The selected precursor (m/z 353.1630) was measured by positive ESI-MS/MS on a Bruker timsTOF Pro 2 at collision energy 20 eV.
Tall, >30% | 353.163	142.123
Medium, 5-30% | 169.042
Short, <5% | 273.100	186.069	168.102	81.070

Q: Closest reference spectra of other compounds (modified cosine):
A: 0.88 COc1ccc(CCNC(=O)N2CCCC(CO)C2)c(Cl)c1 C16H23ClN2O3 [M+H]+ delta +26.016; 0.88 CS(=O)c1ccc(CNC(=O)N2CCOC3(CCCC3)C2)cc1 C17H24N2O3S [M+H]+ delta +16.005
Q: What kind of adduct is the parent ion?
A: [M+H]+
Q: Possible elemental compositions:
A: C18H25ClN2O3 (+1.0 ppm), C17H25N2O4P (+1.5 ppm), C16H27ClF2N2S (+1.6 ppm), C18H25ClF4 (-6.7 ppm), C13H23ClF2N6O (-9.3 ppm); 59 CHNOPSFCl formulas within 10 ppm
Q: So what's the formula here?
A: C18H25ClN2O3
Q: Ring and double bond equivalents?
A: 7
Q: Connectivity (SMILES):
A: COc1ccc(CCNC(=O)N2CCOC3(CCCC3)C2)c(Cl)c1
